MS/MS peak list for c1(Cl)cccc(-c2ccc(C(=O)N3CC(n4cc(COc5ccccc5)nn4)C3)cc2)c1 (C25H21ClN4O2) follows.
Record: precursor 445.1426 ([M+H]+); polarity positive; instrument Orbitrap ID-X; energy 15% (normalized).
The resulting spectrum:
Dominant, above 30% of base peak: 215.0257 [C13H8ClO+]
Intermediate, 5-30%: 131.0489 [C9H7O+] 323.0944 445.1422 [C25H22ClN4O2+]
Minor, below 5%: 417.1365
